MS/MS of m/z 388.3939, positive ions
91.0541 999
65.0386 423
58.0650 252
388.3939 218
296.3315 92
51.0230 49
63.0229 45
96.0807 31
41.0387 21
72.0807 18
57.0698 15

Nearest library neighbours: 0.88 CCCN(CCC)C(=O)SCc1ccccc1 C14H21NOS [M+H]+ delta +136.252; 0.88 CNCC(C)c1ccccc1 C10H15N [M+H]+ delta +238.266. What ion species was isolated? [M]+. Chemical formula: C27H50N+. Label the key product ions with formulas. 296.3315 C20H42N+; 91.0541 C7H7+; 58.0650 C3H8N+. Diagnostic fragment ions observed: 91.0541 = benzyl/tropylium; 58.0650 = dimethyliminium. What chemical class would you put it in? Phenylmethylamines. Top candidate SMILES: CCCCCCCCCCCCCCCCCC[N+](C)(C)Cc1ccccc1. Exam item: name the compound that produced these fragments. N-Benzyldimethylstearyl ammonium. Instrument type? Orbitrap ID-X, MSn scans merged into one pseudo-MS2. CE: NCE 20/40/45/60 merged.
